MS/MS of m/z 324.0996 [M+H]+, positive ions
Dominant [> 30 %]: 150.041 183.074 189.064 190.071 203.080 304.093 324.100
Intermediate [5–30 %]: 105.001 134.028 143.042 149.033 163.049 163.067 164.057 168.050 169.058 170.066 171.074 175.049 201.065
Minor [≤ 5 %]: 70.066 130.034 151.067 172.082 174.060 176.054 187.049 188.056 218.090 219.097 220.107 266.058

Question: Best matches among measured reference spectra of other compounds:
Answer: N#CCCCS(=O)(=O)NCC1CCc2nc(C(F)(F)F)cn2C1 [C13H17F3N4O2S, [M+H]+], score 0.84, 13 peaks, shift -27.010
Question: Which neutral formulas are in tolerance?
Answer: C18H9N7 (+1.2 ppm), C12H16F3N3O2S (+2.4 ppm), C10H20ClF2NO6 (-7.4 ppm); 63 CHNOPSFCl formulas within 10 ppm
Question: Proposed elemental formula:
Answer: C12H16F3N3O2S
Question: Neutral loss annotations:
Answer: FH (hydrogen fluoride) to 304.093
Question: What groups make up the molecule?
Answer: sulfonamide, imidazole, trifluoromethyl
Question: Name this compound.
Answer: N-{[2-(trifluoromethyl)-5H,6H,7H,8H-imidazo[1,2-a]pyridin-6-yl]methyl}cyclopropanesulfonamide
Question: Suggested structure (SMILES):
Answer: C1CC1S(=O)(=O)NCC1CCc2nc(C(F)(F)F)cn2C1
Question: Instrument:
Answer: Bruker timsTOF Pro 2
Question: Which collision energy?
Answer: 40 eV
Question: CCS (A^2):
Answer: 163.0
